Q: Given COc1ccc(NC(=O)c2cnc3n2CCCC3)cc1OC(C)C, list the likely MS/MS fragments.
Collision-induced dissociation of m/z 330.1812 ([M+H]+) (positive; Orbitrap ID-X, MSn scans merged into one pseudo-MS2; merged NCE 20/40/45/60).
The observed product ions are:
330.1808 1.00 = C18H24N3O3+ | 149.0709 0.92 = C8H9N2O+ | 288.1344 0.76 = C15H18N3O3+ | 122.0838 0.62 = C7H10N2+ | 123.0916 0.57 = C7H11N2+ | 286.1188 0.52 = C15H16N3O3+ | 273.1110 0.26 = C14H15N3O3+ | 125.0345 0.20 | 81.0447 0.19 = C4H5N2+ | 52.0181 0.16 | 138.0550 0.13 = C7H8NO2+ | 82.0525 0.12 = C4H6N2+ | 55.0542 0.10 = C4H7+ | 245.1161 0.09 | 82.0651 0.08 | 167.0816 0.08
